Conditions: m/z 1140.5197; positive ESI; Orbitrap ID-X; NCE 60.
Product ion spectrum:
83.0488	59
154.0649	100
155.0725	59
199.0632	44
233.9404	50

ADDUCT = [M+H]+
FORMULA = C20H14I6N2O6
SMILES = c1c(I)c(NC(=O)CCCCC(=O)Nc2c(I)cc(I)c(C(=O)O)c2I)c(I)c(C(=O)O)c1I
NAME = Iodipamide
